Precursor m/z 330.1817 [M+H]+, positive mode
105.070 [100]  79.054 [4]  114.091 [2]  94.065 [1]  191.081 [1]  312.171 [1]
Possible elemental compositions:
C18H23N3O3 (+1.5 ppm), C15H30ClF2NS (-3.4 ppm), C10H27N5O5S (+3.4 ppm); 17 CHNOPSFCl formulas within 5 ppm
Formula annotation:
C18H23N3O3
Which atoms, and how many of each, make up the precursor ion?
C18H24N3O3+
Identify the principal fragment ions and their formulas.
105.070 C8H9+, 79.054 C6H7+
What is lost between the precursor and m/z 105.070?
C10H15N3O3
Structure, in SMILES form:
Cc1ccccc1CNC1CC(Cn2cc(C(=O)O)cn2)CC1O
Instrument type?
Orbitrap ID-X
CE:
30% (normalized)
